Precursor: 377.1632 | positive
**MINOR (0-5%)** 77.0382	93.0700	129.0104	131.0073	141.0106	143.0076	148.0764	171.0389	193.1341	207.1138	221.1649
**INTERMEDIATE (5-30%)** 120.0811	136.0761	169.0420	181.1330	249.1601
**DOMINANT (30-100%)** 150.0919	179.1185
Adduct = [M+H]+
Neutral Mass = 376.1554
Formula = C20H25ClN2O3
Fragments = 249.1601 C14H21N2O2+, 181.1330 C10H17N2O+, 179.1185 C10H15N2O+, 169.0420 C9H10ClO+, 150.0919 C9H12NO+, 136.0761 C8H10NO+, 129.0104 C6H6ClO+, 120.0811 C8H10N+
Smiles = COc1c(C)cnc(CN(C)C(=O)C(C)(C)Oc2ccc(Cl)cc2)c1C
Name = 2-(4-chlorophenoxy)-N-[(4-methoxy-3,5-dimethylpyridin-2-yl)methyl]-N,2-dimethylpropanamide
Instrument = Bruker timsTOF Pro 2
Collision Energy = 40 eV
Ccs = 184.2
